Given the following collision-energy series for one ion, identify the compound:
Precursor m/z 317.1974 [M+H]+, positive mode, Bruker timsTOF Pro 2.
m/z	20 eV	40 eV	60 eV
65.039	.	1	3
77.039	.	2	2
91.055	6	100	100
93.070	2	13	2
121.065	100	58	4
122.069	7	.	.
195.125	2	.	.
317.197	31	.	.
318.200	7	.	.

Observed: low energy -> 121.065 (C8H9O+) base peak; high energy -> 91.055 (C7H7+) base peak.
What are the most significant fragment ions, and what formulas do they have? 121.065 C8H9O+, 93.070 C7H9+, 91.055 C7H7+. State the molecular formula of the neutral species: C17H24N4O2. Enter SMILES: COc1ccccc1CN1CCCC(c2nc(N(C)C)no2)C1.
